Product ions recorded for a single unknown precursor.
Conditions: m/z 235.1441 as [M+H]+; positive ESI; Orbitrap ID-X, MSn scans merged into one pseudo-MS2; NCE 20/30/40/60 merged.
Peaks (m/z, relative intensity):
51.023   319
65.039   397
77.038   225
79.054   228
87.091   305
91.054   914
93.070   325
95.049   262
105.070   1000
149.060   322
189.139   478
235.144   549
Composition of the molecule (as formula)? C13H18N2O2. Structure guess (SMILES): Cc1cccc(C(C(=O)O)N2CCNCC2)c1.
